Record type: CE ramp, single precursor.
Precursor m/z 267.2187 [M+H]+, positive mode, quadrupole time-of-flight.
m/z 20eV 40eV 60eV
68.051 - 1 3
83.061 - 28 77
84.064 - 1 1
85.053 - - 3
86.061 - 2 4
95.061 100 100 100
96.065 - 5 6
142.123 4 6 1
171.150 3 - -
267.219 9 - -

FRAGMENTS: 95.061 C5H7N2+; 83.061 C4H7N2+
FORMULA: C14H26N4O
SMILES: CC(C)CN1CCOC(CNCc2cncn2C)C1
